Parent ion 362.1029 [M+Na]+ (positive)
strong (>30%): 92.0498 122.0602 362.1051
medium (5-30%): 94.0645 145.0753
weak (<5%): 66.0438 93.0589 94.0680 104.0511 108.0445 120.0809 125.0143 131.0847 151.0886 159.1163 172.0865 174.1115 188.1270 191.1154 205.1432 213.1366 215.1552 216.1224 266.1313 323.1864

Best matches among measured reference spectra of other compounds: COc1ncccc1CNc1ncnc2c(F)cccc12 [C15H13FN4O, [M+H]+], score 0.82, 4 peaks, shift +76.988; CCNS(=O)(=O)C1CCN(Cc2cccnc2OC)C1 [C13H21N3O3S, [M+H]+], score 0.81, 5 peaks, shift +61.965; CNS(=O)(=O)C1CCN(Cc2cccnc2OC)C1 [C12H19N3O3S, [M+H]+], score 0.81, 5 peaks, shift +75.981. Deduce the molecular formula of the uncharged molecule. C16H21NO5S. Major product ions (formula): 122.0602 C7H8NO+; 94.0645 C6H8N+; 93.0589 C6H7N+; 92.0498 C6H6N+. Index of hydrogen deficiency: 7. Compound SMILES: Cc1ccc(S(=O)(=O)N2CC3(CCC3)OCC2C)cc1C(=O)O. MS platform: Bruker timsTOF Pro 2. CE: stepped 20/40/60 eV. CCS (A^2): 187.4.
